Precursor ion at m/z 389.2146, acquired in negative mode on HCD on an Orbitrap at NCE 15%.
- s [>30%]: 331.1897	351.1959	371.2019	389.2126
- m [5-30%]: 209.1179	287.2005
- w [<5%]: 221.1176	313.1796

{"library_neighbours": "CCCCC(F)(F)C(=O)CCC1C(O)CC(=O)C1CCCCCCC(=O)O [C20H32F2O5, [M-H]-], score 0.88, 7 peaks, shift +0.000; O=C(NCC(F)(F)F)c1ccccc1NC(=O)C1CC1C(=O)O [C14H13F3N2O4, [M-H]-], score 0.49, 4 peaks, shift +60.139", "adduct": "[M-H]-", "candidate_formulas": "C17H35N4O2PS (+0.1 ppm), C20H32F2O5 (+0.2 ppm), C21H36F2S2 (-2.0 ppm); 29 CHNOPSFCl formulas within 5 ppm", "formula": "C20H32F2O5", "fragments": "313.1796 C20H25O3-, 221.1176 C13H17O3-, 209.1179 C12H17O3-", "class": "Eicosanoids", "smiles": "C(CCCCC1C(=O)CC2OC(O)(C(F)(F)CCCC)CCC21)CC(=O)O", "name": "Lubiprostone"}
